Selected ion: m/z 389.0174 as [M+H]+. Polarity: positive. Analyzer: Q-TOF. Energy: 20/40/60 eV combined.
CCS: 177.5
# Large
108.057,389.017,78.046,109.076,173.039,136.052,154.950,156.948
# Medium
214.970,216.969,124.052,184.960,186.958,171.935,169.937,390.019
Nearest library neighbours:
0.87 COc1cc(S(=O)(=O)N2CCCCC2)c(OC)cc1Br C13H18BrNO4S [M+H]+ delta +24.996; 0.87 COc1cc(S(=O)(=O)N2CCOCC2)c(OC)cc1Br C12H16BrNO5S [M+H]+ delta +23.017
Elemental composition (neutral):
C14H17BrN2O4S
Formula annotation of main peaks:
136.052 C8H8O2+; 109.076 C6H9N2+; 108.057 C7H8O+
Which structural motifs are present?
methoxy, benzene ring, imidazole, aryl bromide
Please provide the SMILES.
CCc1nc(C)cn1S(=O)(=O)c1cc(OC)c(Br)cc1OC
So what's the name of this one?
1-(4-bromo-2,5-dimethoxybenzenesulfonyl)-2-ethyl-4-methyl-1H-imidazole
